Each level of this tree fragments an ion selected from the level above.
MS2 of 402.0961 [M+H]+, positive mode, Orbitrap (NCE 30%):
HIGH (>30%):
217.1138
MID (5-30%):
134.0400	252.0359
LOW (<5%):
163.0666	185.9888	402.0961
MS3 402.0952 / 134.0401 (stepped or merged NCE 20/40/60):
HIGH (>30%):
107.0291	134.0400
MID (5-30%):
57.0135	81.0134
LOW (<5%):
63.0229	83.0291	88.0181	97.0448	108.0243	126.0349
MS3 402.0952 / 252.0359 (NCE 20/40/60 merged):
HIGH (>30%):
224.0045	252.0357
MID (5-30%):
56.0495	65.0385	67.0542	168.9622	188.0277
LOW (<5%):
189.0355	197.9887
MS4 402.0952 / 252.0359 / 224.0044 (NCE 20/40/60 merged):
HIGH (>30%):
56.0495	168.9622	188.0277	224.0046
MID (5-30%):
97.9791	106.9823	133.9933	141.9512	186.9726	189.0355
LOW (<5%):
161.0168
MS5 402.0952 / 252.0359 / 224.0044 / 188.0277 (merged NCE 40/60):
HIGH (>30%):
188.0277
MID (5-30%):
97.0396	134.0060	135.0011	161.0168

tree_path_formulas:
C19H18ClFN5S+, minus C11H13ClN4S gives C8H5FN+
C19H18ClFN5S+, minus C8H7FN2 gives C11H11ClN3S+, minus C2H4 gives C9H7ClN3S+, minus ClH gives C9H6N3S+
formula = C19H17ClFN5S
smiles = N#Cc1cc(CN2CCC(Nc3ncnc4sc(Cl)cc34)CC2)ccc1F
